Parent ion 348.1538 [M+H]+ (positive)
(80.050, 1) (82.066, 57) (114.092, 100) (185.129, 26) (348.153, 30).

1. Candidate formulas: C15H20F3N3O3 (+2.4 ppm), C14H25ClF3NO3 (-2.8 ppm), C12H21N5O7 (+7.0 ppm); 62 CHNOPSFCl formulas within 10 ppm
2. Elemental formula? C15H20F3N3O3
3. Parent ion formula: C15H21F3N3O3+
4. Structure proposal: COC1CC(C(=O)NCCOc2ncccc2C(F)(F)F)N(C)C1
5. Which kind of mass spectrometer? Bruker timsTOF Pro 2
6. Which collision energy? stepped 20/40/60 eV
7. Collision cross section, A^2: 175.0
